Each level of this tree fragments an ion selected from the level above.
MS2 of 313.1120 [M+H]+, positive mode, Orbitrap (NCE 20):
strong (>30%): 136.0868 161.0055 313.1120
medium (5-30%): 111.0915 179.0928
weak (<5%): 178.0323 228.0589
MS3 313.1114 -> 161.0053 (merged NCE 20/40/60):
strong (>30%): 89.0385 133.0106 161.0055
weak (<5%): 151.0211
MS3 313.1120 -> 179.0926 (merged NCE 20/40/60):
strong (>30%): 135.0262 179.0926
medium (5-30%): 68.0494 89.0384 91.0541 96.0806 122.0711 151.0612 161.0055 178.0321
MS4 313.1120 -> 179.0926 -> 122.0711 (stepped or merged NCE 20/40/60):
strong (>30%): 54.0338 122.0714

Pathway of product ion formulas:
C16H17N4OS+ -(C7H12N4)-> C9H5OS+
C16H17N4OS+ -(C8H6S)-> C8H11N4O+ -(C2H3NO)-> C6H8N3+
- Formula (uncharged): C16H16N4OS
- Putative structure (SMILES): c12ccccc1c(C(=O)NN=Cc1cnn(CC)c1C)cs2
- Compound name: N'-[(E)-(1-ethyl-5-methyl-1H-pyrazol-4-yl)methylidene]-1-benzothiophene-3-carbohydrazide
